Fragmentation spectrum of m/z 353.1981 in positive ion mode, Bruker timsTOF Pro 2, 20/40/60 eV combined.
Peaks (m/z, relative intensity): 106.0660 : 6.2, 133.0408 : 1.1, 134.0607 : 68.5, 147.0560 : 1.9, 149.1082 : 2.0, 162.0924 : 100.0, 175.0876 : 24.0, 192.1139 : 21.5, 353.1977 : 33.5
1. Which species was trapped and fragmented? [M+H]+
2. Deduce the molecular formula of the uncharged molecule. C20H24N4O2
3. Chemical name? 3-[(2R,3S)-2-(pyridin-4-yl)oxan-3-yl]-1-(5,6,7,8-tetrahydroquinolin-3-yl)urea
4. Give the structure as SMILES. O=C(Nc1cnc2c(c1)CCCC2)NC1CCCOC1c1ccncc1
